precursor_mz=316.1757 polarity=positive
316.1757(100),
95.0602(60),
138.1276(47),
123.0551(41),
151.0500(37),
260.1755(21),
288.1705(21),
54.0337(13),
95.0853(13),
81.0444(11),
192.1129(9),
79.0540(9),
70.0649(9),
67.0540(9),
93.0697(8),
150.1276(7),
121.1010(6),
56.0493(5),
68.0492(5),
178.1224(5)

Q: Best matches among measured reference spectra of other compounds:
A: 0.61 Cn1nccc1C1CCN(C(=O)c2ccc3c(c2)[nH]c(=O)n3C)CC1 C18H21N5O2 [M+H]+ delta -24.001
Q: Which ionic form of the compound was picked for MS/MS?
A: [M+H]+
Q: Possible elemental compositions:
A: C15H25NO6 (+0.7 ppm), C11H22ClN9 (-0.8 ppm), C10H26ClN5O4 (+3.5 ppm), C16H21N5O2 (-3.5 ppm), C9H26N5O5P (+4.0 ppm); 13 CHNOPSFCl formulas within 5 ppm
Q: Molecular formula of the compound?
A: C16H21N5O2
Q: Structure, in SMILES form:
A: Cc1cn2nnc(C(=O)N3CCCC3C3CCCC3)c2c(=O)[nH]1
Q: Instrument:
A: Orbitrap ID-X, MSn scans merged into one pseudo-MS2
Q: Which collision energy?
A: merged NCE 15/20/40/60
